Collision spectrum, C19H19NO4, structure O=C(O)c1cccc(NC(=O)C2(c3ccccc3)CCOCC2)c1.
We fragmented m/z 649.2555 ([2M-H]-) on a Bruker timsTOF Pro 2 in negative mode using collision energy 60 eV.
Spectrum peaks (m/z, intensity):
# strong
280.135 324.125 162.019
# medium
161.096 204.103 118.030
CCS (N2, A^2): 255.1
